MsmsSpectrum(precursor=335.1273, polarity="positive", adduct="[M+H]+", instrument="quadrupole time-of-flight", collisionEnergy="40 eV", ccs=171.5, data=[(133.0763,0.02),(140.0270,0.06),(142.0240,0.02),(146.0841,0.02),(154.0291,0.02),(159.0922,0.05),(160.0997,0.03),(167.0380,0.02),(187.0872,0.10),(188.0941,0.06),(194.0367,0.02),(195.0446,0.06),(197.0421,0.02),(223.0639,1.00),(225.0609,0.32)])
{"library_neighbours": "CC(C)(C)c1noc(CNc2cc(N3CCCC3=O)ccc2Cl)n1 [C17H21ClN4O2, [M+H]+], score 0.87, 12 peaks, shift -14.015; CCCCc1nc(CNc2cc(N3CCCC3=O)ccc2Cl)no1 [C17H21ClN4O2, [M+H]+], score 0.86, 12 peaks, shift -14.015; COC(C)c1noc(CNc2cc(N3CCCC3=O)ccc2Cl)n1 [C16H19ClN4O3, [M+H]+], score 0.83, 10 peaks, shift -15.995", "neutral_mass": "334.1197", "formula": "C16H19ClN4O2", "fragments": "223.0639 C11H12ClN2O+, 187.0872 C11H11N2O+, 159.0922 C10H11N2+, 140.0270 C7H7ClN+", "smiles": "N1(c2ccc(Cl)c(NCc3nc(CCC)no3)c2)CCCC1=O", "name": "1-(4-chloro-3-{[(3-propyl-1,2,4-oxadiazol-5-yl)methyl]amino}phenyl)pyrrolidin-2-one"}
